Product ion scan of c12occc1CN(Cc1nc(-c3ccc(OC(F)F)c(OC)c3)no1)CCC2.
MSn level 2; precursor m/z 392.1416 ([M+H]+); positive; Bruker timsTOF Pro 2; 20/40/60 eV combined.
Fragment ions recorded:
+++ (over 30%) | 150.092 392.143 [C19H20F2N3O4+]
++ (5 to 30%) | 107.053 121.067 122.097 227.064 [C10H9F2N2O2+]
+ (up to 5%) | 77.040 91.055 93.071 94.067 95.050 103.055 122.065 284.085 [C12H12F2N3O3+] 364.148 [C18H20F2N3O3+]
